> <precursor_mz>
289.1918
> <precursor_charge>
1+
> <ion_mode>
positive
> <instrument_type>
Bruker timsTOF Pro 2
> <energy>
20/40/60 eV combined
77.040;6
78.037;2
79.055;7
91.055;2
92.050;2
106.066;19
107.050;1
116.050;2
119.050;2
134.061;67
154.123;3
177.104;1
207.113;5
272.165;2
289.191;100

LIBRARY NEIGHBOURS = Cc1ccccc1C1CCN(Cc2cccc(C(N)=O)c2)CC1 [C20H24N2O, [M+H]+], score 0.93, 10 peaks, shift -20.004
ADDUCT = [M+H]+
FORMULA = C17H24N2O2
PRECURSOR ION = C17H25N2O2+
FRAGMENTS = 207.113 C11H15N2O2+; 134.061 C8H8NO+; 106.066 C7H8N+; 79.055 C6H7+; 77.040 C6H5+
SMILES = NC(=O)c1cccc(CN2CCOCC(C3CCC3)C2)c1
